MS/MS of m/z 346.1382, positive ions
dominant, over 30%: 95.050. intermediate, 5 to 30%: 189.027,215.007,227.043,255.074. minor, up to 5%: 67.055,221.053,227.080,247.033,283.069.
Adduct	[M+H]+
Formula	C15H18F3N3O3
Smiles	CNC(=O)C1CCCC1Nc1nc(C(F)(F)F)ccc1C(=O)OC
Instrument	Bruker timsTOF Pro 2
Collision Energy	40 eV
Ccs	171.9
